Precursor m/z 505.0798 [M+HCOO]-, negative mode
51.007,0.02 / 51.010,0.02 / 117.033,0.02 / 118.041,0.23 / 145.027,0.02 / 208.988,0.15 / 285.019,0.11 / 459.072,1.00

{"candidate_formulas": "C21H15F3N4O3S (-0.2 ppm), C14H21F5O9S (-2.3 ppm), C14H18F6O10 (+2.6 ppm); 208 CHNOPSFCl formulas within 5 ppm", "formula": "C21H15F3N4O3S", "smiles": "O=C(NCc1ccc(S(=O)(=O)c2cccc(C(F)(F)F)c2)cc1)c1cnc2[nH]ncc2c1", "instrument": "Orbitrap ID-X", "collision_energy": "NCE 15/20/60 merged"}
